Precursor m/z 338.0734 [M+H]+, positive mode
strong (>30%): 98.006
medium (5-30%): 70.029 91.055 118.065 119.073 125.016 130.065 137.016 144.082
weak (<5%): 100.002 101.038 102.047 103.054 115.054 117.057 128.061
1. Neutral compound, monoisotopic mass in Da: 337.0652
2. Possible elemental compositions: C15H16ClN3O2S (+2.8 ppm), C9H16Cl2F3N5O (-6.8 ppm), C10H14ClF2N7S (-7.9 ppm); 96 CHNOPSFCl formulas within 10 ppm
3. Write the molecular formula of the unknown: C15H16ClN3O2S
4. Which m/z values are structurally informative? 125.016 = chlorobenzyl, 91.055 = benzyl/tropylium
5. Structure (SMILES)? O=C(NCc1nccs1)N1CCOC(c2ccccc2Cl)C1
6. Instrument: Bruker timsTOF Pro 2
7. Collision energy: 60 eV
8. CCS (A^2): 177.1
